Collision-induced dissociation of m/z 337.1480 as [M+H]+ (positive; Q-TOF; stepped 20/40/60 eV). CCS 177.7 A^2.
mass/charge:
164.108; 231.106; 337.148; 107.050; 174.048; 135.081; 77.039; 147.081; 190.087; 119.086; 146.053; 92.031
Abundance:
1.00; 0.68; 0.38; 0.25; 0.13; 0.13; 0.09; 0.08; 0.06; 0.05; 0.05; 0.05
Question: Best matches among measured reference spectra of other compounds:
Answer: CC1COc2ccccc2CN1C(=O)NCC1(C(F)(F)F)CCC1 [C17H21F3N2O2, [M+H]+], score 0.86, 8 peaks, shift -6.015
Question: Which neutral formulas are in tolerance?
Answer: C14H23F2N2O3P (-2.1 ppm), C16H18F2N4O2 (+2.8 ppm), C10H20F4N4O4 (-4.0 ppm), C8H23ClF2N8S (-4.7 ppm), C14H26FN2O2PS (-8.7 ppm); 53 CHNOPSFCl formulas within 10 ppm
Question: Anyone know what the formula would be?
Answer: C16H18F2N4O2
Question: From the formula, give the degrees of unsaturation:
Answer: 9
Question: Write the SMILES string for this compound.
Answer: CC1COc2ccccc2CN1C(=O)Nc1cnn(CC(F)F)c1
